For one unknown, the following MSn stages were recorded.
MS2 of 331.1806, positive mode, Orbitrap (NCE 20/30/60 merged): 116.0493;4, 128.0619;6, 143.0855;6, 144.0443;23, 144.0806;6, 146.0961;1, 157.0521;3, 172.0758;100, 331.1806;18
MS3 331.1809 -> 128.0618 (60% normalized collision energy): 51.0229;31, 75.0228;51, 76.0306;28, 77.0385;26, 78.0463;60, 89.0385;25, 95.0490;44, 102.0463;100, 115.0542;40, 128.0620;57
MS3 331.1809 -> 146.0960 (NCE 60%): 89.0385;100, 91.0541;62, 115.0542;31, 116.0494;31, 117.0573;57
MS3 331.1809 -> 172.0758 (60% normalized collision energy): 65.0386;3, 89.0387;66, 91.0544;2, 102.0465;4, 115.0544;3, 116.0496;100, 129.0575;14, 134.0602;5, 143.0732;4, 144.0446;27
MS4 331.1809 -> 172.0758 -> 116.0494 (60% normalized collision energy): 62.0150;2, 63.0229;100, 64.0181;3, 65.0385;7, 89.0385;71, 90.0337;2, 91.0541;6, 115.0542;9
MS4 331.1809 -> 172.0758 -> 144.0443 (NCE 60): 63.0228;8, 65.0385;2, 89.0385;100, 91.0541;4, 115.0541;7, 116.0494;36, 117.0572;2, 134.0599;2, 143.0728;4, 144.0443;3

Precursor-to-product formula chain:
C22H23N2O+ -(C12H15N2O)-> C10H8+
C22H23N2O+ -(C12H11NO)-> C10H12N+
C22H23N2O+ -(C11H13N)-> C11H10NO+ -(C3H4O)-> C8H6N+
C22H23N2O+ -(C11H13N)-> C11H10NO+ -(C2H4)-> C9H6NO+
{"adduct": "[M+H-H2O]+", "formula": "C22H24N2O2", "smiles": "O=C(NCC1(C(O)c2ccccc2)CC1)c1cn(CC)c2ccccc12"}
